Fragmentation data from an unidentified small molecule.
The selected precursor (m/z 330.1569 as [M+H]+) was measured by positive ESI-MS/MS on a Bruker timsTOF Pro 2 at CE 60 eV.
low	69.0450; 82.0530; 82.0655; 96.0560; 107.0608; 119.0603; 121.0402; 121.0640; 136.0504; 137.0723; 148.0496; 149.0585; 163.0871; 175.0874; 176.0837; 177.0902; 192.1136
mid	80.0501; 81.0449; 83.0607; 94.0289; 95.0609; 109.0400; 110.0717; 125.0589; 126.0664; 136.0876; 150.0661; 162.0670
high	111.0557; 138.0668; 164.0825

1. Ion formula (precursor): C16H20N5O3+
2. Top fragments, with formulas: 164.0825 C8H10N3O+; 138.0668 C6H8N3O+; 111.0557 C5H7N2O+; 109.0400 C5H5N2O+; 83.0607 C4H7N2+
3. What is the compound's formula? C16H19N5O3
4. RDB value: 10
5. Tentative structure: Cn1ccnc(N2CCC(NC(=O)c3ncccc3O)CC2)c1=O
6. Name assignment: 3-hydroxy-N-[1-(4-methyl-3-oxo-3,4-dihydropyrazin-2-yl)piperidin-4-yl]pyridine-2-carboxamide
